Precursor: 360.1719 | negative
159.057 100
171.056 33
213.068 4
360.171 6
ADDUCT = [M-H]-
NEUTRAL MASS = 361.1790
FORMULA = C22H23N3O2
GROUPS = amide, benzene ring, pyrimidine
SMILES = O=C(CCCc1nc2ccccc2c(=O)[nH]1)NC1CCCc2ccccc21
NAME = 4-(4-oxo-3,4-dihydroquinazolin-2-yl)-N-(1,2,3,4-tetrahydronaphthalen-1-yl)butanamide
INSTRUMENT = Bruker timsTOF Pro 2
COLLISION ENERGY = 40 eV
CCS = 188.8
